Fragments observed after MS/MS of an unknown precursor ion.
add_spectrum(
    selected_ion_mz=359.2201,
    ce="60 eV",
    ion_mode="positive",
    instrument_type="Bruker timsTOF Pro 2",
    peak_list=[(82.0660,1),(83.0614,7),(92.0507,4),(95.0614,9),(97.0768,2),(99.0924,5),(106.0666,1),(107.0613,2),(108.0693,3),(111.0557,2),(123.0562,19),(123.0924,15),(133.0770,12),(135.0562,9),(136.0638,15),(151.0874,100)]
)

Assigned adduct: [M+H]+. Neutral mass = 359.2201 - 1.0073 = 358.2128 Da.
Q: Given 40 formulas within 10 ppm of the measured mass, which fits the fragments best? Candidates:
C15H27FN6O3 -0.1 ppm, 100%
C16H31N4O3P -1.5 ppm, 100%
C18H26N6O2 +3.1 ppm, 100%
Coverage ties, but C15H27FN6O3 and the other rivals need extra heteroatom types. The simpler C18H26N6O2 is right (+3.1 ppm; RDBE 9).
Major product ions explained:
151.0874 C8H11N2O+, loss of C10H16N4O
135.0562 C7H7N2O+, loss of C11H20N4O
133.0770 C8H9N2+, loss of C10H18N4O2
123.0924 C7H11N2+, loss of C11H16N4O2
123.0562 C6H7N2O+, loss of C12H20N4O
99.0924 C5H11N2+, loss of C13H16N4O2
95.0614 C5H7N2+, loss of C13H20N4O2
92.0507 C6H6N+, loss of C12H21N5O2
83.0614 C4H7N2+, loss of C14H20N4O2
Fragment-to-structure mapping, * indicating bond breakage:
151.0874 *C(=O)c1c(C)n[nH]c1C(C)C
123.0924 *c1c(C)n[nH]c1C(C)C
123.0562 *C(*)c1nc(C2CC2)no1
99.0924 *C1CN(*)CCN1C
Final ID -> Cc1n[nH]c(C(C)C)c1C(=O)N1CCN(C)C(c2nc(C3CC3)no2)C1 | C18H26N6O2
